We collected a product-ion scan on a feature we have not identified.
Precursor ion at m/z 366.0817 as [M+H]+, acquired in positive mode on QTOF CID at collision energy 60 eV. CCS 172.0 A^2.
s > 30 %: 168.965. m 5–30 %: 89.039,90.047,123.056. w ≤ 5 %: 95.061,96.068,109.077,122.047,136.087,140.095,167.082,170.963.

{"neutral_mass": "365.0739", "precursor_ion": "C16H21BrN3O2+", "formula": "C16H20BrN3O2", "groups": "amide; alcohol; benzene ring; pyrazole; aryl bromide", "smiles": "c1cccc(CN(C)C(=O)c2c(C)nn(CCO)c2C)c1Br"}
